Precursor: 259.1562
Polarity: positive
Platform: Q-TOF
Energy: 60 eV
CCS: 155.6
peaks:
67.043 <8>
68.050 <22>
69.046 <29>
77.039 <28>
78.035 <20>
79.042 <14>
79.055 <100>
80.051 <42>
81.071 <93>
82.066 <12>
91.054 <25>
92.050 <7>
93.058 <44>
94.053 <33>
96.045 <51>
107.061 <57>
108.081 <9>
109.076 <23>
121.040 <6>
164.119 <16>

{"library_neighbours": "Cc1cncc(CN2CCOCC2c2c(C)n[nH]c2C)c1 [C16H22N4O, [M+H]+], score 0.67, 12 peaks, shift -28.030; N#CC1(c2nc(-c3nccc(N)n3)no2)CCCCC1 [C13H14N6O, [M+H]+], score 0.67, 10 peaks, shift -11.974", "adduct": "[M+H]+", "candidate_formulas": "C14H18N4O (+3.3 ppm), C9H18F4N4 (+8.4 ppm), C7H15FN10 (+9.3 ppm), C11H22N4OS (-9.7 ppm); 11 CHNOPSFCl formulas within 10 ppm", "formula": "C14H18N4O", "fragments": "107.061 C6H7N2+, 96.045 C5H6NO+, 94.053 C5H6N2+, 93.058 C6H7N+, 81.071 C6H9+, 80.051 C5H6N+, 79.055 C6H7+, 69.046 C3H5N2+", "smiles": "c1ccncc1N(C)C(=O)N1CCC(CC#N)CC1"}
